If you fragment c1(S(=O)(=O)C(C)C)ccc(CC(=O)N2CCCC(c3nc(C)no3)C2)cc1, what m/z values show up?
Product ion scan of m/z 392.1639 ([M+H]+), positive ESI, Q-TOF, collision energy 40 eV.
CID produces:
82.0663;3 C5H8N+,83.0247;2 C3H3N2O+,84.0816;11 C5H10N+,107.0498;66 C7H7O+,109.0115;2 C6H5S+,112.0764;7 C6H10NO+,125.0716;4 C6H9N2O+,139.0222;3 C7H7OS+,139.0873;59 C7H11N2O+,151.0874;15 C8H11N2O+,165.0011;100 C8H5O2S+,166.0982;3 C8H12N3O+,168.1139;88 C8H14N3O+,194.0932;12 C9H12N3O2+,197.0638;3 C10H13O2S+,304.1124;5 C15H18N3O2S+
